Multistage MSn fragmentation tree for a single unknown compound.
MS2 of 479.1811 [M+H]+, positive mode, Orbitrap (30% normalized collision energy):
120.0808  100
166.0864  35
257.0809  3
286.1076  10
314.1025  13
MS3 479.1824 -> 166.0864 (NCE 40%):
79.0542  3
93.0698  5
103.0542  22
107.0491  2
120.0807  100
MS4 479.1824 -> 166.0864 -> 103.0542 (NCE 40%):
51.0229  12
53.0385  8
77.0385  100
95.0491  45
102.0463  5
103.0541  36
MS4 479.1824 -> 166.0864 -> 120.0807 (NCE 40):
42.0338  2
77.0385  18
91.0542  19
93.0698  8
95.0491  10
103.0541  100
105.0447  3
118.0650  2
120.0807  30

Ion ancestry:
C26H27N2O7+ -(C17H15NO5)-> C9H12NO2+ -(CH5NO2)-> C8H7+
C26H27N2O7+ -(C17H15NO5)-> C9H12NO2+ -(CH2O2)-> C8H10N+
- State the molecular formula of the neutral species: C26H26N2O7
- Which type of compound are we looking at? Carboxylic acids and derivatives
- What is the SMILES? O=C(COc1ccc2c3c(c(=O)oc2c1)CCCC3)NCC(=O)NC(Cc1ccccc1)C(=O)O
- Name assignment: EiM07-17378
